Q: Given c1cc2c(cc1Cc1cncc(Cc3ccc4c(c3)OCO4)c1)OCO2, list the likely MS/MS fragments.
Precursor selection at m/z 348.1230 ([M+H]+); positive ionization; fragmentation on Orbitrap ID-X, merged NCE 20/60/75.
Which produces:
m/z 348.1228 intensidad 100
m/z 135.0439 intensidad 16
m/z 107.0489 intensidad 12
m/z 320.1283 intensidad 8
m/z 318.1126 intensidad 6
m/z 290.1178 intensidad 5
m/z 105.0332 intensidad 3
m/z 292.1334 intensidad 3
m/z 79.0539 intensidad 3
m/z 77.0383 intensidad 2
m/z 168.0807 intensidad 2
m/z 262.1226 intensidad 2
